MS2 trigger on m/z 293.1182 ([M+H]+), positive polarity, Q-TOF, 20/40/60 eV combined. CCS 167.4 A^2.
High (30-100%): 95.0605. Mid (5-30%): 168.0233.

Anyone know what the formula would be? C12H16N6OS. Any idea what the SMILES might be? CN(Cc1cnn(C)c1)C(=O)Nc1nnc(C2CC2)s1.
